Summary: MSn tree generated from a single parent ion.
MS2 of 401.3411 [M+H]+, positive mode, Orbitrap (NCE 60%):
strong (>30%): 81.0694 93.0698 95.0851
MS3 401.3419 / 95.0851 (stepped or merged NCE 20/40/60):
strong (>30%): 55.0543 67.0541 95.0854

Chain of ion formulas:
C27H45O2+, minus C20H34O2 gives C7H11+
{"formula": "C27H44O2", "smiles": "CC(C)CCCC(C)C1CCC2C3C(=O)C=C4CC(O)CCC4(C)C3CCC12C", "name": "7-Ketocholesterol"}
